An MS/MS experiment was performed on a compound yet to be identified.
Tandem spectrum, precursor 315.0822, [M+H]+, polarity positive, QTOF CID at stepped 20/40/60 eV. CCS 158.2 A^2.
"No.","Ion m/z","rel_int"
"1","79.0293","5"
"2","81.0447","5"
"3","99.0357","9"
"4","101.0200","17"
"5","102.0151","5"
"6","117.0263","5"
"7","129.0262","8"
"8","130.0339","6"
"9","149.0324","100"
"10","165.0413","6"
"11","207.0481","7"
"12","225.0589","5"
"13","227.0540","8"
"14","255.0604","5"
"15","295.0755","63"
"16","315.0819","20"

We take [M+H]+, so the intact neutral weighs 315.0822 - 1.0073 = 314.0749 Da.
Accurate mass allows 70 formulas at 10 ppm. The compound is C11H9F3N6O2 (+3.2 ppm, 9 rings plus double bonds).
Going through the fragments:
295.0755 C11H9F2N6O2+, loss of hydrogen fluoride (FH)
165.0413 C6H5N4O2+, loss of C5H5F3N2
149.0324 C5H4F3N2+, loss of C6H6N4O2
129.0262 C5H3F2N2+, loss of C6H7FN4O2
102.0151 C4H2F2N+, loss of C7H8FN5O2
99.0357 C4H4FN2+, loss of C7H6F2N4O2
79.0293 C4H3N2+, loss of C7H7F3N4O2
Candidate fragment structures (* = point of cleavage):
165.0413 *c1nc(Cc2noc(C)n2)no1
149.0324 *Cn1ccc(C(F)(F)F)n1
79.0293 *Cn1ccc(*)n1
Assigned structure Cc1nc(Cc2noc(Cn3ccc(C(F)(F)F)n3)n2)no1; molecular formula C11H9F3N6O2.
